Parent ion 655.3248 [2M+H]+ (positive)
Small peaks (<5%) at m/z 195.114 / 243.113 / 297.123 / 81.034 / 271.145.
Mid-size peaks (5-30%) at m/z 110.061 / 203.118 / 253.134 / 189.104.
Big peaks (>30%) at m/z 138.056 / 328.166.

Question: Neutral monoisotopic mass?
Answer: 327.1583
Question: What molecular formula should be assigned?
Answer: C18H21N3O3
Question: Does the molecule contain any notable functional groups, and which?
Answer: amide, lactam, tertiary amine, benzene ring, furan
Question: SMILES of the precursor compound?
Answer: CNC(=O)c1ccc(CN(C)C2CCN(c3ccccc3)C2=O)o1
Question: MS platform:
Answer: Bruker timsTOF Pro 2
Question: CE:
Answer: stepped 20/40/60 eV
Question: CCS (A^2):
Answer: 248.5
